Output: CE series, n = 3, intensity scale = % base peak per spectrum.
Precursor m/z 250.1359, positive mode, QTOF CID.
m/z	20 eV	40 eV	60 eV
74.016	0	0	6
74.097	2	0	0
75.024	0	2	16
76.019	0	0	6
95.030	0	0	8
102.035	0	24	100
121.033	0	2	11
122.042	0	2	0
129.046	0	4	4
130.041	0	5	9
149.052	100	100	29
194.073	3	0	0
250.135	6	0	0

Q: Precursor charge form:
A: [M+H]+
Q: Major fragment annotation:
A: 149.052 C8H6FN2+; 121.033 C7H4FN+
Q: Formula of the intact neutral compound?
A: C13H16FN3O
Q: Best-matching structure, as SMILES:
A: c1(C#N)ccc(NCC(=O)NC(C)CC)c(F)c1
Q: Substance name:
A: N-(butan-2-yl)-2-[(4-cyano-2-fluorophenyl)amino]acetamide
